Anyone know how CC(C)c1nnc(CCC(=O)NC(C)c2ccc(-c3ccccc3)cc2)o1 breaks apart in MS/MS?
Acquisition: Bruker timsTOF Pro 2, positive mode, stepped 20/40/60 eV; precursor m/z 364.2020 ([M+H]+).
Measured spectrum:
- 103.055 = 23 C8H7+
- 141.071 = 24
- 153.071 = 31 C12H9+
- 165.071 = 257 C13H9+
- 166.079 = 333 C13H10+
- 178.079 = 39 C14H10+
- 179.086 = 121 C14H11+
- 181.103 = 999 C14H13+
- 184.109 = 118 C8H14N3O2+
